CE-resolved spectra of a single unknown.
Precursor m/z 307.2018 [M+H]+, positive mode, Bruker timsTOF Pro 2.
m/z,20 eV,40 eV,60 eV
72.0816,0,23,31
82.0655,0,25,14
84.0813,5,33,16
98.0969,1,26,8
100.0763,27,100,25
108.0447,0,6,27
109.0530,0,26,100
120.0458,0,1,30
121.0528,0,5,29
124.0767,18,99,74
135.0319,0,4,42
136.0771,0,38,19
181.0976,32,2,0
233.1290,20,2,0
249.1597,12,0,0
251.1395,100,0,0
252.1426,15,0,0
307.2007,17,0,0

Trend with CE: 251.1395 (C13H19N2O3+) dominant early, 109.0530 (C6H7NO+) dominant late.
Question: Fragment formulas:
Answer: 251.1395 C13H19N2O3+; 249.1597 C14H21N2O2+; 233.1290 C13H17N2O2+; 181.0976 C9H13N2O2+; 136.0771 C8H10NO+; 135.0319 C7H5NO2+; 124.0767 C7H10NO+; 121.0528 C7H7NO+
Question: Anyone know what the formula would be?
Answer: C17H26N2O3
Question: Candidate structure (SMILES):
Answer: COc1ccccc1NC(=O)CNC1CC(C)(C)OC1(C)C
